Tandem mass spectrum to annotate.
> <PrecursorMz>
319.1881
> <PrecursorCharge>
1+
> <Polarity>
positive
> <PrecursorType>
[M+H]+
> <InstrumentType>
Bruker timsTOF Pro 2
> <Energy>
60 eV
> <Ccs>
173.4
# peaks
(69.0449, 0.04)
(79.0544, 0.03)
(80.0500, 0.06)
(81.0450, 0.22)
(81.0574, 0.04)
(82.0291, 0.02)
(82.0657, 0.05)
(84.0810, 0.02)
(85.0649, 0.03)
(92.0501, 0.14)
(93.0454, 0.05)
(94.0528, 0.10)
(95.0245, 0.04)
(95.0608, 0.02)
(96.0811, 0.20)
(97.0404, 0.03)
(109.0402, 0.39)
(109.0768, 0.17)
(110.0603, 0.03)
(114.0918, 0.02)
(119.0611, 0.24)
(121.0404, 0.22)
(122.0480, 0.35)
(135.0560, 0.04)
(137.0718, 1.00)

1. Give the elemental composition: C15H22N6O2
2. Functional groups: amide, alcohol, piperidine, pyrazole
3. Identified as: 1-[5-(propan-2-yl)-1H-pyrazole-4-carbonyl]-3-[(1H-1,2,3-triazol-1-yl)methyl]piperidin-3-ol
4. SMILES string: CC(C)c1[nH]ncc1C(=O)N1CCCC(O)(Cn2ccnn2)C1
